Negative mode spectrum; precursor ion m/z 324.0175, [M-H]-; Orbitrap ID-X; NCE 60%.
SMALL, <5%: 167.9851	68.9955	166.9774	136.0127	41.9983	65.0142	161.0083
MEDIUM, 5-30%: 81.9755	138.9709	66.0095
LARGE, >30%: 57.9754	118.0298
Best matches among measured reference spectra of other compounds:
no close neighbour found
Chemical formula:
C12H6F3N5OS
Peak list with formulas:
118.0298 C7H4NO-, 68.9955 CF3-
Connectivity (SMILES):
FC(F)(F)c1nnc2sc(Cc3noc4ccccc34)nn12
Name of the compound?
3-{[3-(trifluoromethyl)[1,2,4]triazolo[3,4-b][1,3,4]thiadiazol-6-yl]methyl}-1,2-benzisoxazole
